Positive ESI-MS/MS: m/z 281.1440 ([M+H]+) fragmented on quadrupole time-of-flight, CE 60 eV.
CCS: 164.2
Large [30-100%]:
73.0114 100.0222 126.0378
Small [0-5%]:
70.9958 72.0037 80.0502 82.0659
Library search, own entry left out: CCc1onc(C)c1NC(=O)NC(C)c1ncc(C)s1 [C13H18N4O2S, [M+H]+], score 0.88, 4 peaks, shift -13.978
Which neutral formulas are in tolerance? C8H15F3N8 (-1.6 ppm), C11H25N2O2PS (-2.5 ppm), C13H20N4OS (+3.4 ppm), C9H20N4O6 (-5.6 ppm), C15H21ClN2O (+8.9 ppm); 19 CHNOPSFCl formulas within 10 ppm
From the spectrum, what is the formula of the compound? C13H20N4OS
Annotate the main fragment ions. 126.0378 C6H8NS+; 100.0222 C4H6NS+
Calc. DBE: 6
Which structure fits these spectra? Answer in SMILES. Cc1csc(C(C)NCc2nc(C(C)(C)C)no2)n1
